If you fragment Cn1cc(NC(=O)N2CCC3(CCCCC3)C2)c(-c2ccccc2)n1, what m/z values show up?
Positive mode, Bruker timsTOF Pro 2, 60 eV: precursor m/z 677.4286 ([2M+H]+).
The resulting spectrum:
strong (>30%): 339.219 [C20H27N4O+] 200.082 [C11H10N3O+] 140.144 [C9H18N+]
medium (5-30%): 166.124 [C10H16NO+]
CCS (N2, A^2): 267.4
